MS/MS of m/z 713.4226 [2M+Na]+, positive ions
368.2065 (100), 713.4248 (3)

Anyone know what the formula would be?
C18H27N5O2
Which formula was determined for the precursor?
C36H54N10NaO4+
Ring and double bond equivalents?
8
Instrument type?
Bruker timsTOF Pro 2
Energy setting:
20 eV
Collision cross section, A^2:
262.9
